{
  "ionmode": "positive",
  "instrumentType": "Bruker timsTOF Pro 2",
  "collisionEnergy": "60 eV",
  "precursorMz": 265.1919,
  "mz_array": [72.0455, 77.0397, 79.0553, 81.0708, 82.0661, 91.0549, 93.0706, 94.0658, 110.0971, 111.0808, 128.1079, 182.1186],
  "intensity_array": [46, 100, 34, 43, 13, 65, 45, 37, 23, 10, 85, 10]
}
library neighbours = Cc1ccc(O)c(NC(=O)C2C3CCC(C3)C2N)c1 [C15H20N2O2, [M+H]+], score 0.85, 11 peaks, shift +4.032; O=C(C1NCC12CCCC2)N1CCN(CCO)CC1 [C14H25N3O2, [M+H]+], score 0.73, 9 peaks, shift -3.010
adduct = [M+H]+
candidate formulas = C8H24N8S (+0.6 ppm), C12H25FN2O3 (-1.1 ppm), C13H29O3P (-3.1 ppm), C15H24N2O2 (+3.2 ppm), C12H28N2O2S (-9.6 ppm); 8 CHNOPSFCl formulas within 10 ppm
formula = C15H24N2O2
rdbe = 5
smiles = NC1C2CCC(C2)C1C(=O)N1CCC2(CCOC2)C1
